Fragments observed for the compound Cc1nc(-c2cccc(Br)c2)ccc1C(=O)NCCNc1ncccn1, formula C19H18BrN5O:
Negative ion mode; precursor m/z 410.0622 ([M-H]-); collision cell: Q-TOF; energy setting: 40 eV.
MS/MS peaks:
big peaks [above 30% of base peak] | 78.919 94.041 245.993
mid-size peaks [5-30%] | 163.063
small peaks [below 5%] | 410.064
CCS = 200.8
